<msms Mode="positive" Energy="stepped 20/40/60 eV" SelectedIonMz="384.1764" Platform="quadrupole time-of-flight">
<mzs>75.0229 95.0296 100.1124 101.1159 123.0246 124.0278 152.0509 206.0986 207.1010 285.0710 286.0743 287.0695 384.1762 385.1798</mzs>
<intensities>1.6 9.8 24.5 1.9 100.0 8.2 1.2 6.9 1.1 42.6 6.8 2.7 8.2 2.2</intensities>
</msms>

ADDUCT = [M+H]+
NEUTRAL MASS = 383.1679
PRECURSOR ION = C18H27FN3O3S+
FRAGMENTS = 285.0710 C12H14FN2O3S+, 206.0986 C12H13FNO+, 123.0246 C7H4FO+, 100.1124 C6H14N+, 95.0296 C6H4F+
FORMULA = C18H26FN3O3S
RDBE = 7
GROUPS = amide, sulfonamide, benzene ring, piperidine, aryl fluoride
SMILES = O=C(c1ccccc1F)N1CCC(NS(=O)(=O)N2CCCCCC2)CC1
